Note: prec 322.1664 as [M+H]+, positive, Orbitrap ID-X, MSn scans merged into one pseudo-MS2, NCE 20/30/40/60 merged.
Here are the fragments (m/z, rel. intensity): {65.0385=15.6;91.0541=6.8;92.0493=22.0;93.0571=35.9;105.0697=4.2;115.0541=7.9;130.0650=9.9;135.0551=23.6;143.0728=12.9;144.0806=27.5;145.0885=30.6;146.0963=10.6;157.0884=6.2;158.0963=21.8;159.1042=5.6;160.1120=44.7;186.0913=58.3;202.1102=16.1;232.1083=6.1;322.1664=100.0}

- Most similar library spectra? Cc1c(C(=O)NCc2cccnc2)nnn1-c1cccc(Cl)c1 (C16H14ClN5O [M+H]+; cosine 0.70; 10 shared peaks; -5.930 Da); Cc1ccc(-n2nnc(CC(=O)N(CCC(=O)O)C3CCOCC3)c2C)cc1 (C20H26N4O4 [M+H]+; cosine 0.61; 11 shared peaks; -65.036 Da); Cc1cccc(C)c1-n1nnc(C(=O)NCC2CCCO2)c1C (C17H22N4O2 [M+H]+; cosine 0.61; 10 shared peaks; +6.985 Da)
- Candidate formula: C18H19N5O
- Annotate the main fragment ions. 135.0551 C7H7N2O+, 105.0697 C8H9+, 93.0571 C6H7N+, 92.0493 C6H6N+, 91.0541 C7H7+
- SMILES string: c1cc(-n2nnc(C(=O)NCc3cccnc3)c2C)c(C)cc1C
- Exam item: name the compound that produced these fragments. 1-(2,4-dimethylphenyl)-5-methyl-N-(pyridin-3-ylmethyl)-1H-1,2,3-triazole-4-carboxamide
